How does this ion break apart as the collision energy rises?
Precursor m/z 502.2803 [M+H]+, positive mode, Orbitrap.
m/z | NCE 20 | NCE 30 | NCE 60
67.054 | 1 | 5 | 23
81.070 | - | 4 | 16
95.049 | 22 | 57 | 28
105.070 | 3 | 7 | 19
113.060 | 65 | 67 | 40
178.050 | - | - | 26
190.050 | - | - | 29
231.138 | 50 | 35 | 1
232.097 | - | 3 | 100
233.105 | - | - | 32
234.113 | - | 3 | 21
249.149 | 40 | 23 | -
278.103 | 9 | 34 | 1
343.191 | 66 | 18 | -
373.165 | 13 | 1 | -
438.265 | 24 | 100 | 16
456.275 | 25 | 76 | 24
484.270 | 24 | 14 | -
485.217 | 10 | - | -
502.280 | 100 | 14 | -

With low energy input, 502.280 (C28H40NO7+) is the prominent product ion; with high energy input, 232.097 (C13H14NO3+) is.
fragments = 484.270 C28H38NO6+; 456.275 C27H38NO5+; 438.265 C27H36NO4+; 373.165 C21H25O6+; 343.191 C21H27O4+; 278.103 C14H16NO5+; 234.113 C13H16NO3+; 233.105 C13H15NO3+
formula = C28H39NO7
class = Carboxylic acids and derivatives / Amino acids, peptides, and analogues
np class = Terpenoids; Pseudoalkaloids; Isoindole alkaloids
smiles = CC12CC(O)C(O)C(C)(C)C1CCC(C)C21Cc2c(O)cc3c(c2O1)CN(C(C(=O)O)C(C)C)C3=O
